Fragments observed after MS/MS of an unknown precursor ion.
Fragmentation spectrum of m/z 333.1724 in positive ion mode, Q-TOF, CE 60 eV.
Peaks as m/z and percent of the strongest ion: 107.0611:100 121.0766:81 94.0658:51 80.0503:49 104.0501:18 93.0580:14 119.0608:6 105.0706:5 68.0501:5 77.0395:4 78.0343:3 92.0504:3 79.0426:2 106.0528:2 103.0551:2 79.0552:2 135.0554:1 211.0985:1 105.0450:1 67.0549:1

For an [M+H]+ ion, the uncharged species has mass 333.1724 - 1.0073 = 332.1651 Da.
Only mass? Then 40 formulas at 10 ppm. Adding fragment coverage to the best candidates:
C18H25N2O2P -0.7 ppm, 100%
C17H21FN4O2 +0.8 ppm, 100%
C10H21FN10S -1.3 ppm, 100%
C20H20N4O +4.3 ppm, 100%
C13H17FN10 +8.9 ppm, 100%
Coverage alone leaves C20H20N4O and C13H17FN10 tied. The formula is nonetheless C20H20N4O (+4.3 ppm, RDBE 13).
Working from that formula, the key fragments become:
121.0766 C7H9N2+, loss of C13H12N2O
119.0608 C7H7N2+, loss of C13H14N2O
107.0611 C6H7N2+, loss of C14H14N2O
104.0501 C7H6N+, loss of C13H15N3O
94.0658 C6H8N+, loss of C14H13N3O
93.0580 C6H7N+, loss of C14H14N3O
80.0503 C5H6N+, loss of C15H15N3O
Annotation: Cc1cnc(C(=O)N(CCc2ccccc2)Cc2ccncc2)cn1, C20H20N4O
